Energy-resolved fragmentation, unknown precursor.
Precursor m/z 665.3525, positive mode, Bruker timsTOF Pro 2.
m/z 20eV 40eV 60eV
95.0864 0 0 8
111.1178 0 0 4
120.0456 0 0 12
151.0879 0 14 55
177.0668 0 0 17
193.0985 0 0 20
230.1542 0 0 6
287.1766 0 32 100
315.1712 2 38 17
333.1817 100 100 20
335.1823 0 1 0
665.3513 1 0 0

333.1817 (C18H25N2O4+) is most intense at low collision energy but is overtaken by 287.1766 (C17H23N2O2+) at high collision energy.
Precursor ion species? [2M+H]+. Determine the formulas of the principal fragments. 333.1817 C18H25N2O4+, 315.1712 C18H23N2O3+, 287.1766 C17H23N2O2+, 193.0985 C10H13N2O2+, 177.0668 C9H9N2O2+, 151.0879 C8H11N2O+, 120.0456 C7H6NO+. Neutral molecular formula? C18H24N2O4. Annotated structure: CNC(=O)c1ccc(NC(=O)CC2(C(=O)O)CCCCCC2)cc1.
